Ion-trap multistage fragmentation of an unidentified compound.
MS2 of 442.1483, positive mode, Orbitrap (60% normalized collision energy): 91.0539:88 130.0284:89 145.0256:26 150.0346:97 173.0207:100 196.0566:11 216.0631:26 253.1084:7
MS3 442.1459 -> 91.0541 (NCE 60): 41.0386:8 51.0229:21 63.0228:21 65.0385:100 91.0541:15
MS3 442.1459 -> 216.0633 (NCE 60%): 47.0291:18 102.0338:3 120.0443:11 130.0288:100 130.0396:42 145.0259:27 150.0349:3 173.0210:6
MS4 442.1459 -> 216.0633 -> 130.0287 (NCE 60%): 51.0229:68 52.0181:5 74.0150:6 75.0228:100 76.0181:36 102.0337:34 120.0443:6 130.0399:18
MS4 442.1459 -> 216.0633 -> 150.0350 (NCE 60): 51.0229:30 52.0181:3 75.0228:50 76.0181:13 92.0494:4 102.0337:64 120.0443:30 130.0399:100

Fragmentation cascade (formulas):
C22H19F3N5O2+ -(C15H12F3N5O2)-> C7H7+
C22H19F3N5O2+ -(C12H10N4O)-> C10H9F3NO+ -(C2H5F3)-> C8H4NO+
C22H19F3N5O2+ -(C12H10N4O)-> C10H9F3NO+ -(C2H4F2)-> C8H5FNO+
ADDUCT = [M+H]+
FORMULA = C22H18F3N5O2
SMILES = O=C(NCCn1ncc2c(=O)n(Cc3ccccc3)cnc21)c1ccccc1C(F)(F)F
